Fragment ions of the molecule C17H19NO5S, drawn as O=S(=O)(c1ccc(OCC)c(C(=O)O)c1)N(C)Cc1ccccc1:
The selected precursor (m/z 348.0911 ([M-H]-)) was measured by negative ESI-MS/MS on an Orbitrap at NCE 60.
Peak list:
63.9619|62% (O2S-)
64.9697|100% (HO2S-)
79.9572|4% (O3S-)
92.0263|14% (C6H4O-)
93.0341|5% (C6H5O-)
108.0212|81% (C6H4O2-)
121.0289|26% (C7H5O2-)
139.9932|55% (C6H4O2S-)
155.9880|24% (C6H4O3S-)
184.0432|14% (C8H10NO2S-)
